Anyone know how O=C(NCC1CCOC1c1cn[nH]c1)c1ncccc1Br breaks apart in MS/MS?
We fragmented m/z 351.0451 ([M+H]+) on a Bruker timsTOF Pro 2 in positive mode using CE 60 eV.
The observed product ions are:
high [above 30% of base peak]: 155.945 [C5H3BrN+]
mid [5-30%]: 81.045 [C4H5N2+]; 183.939 [C6H3BrNO+]
low [below 5%]: 76.019 [C5H2N+]; 77.040; 106.066 [C7H8N+]; 118.053 [C7H6N2+]; 173.955
Ion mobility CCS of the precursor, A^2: 169.7
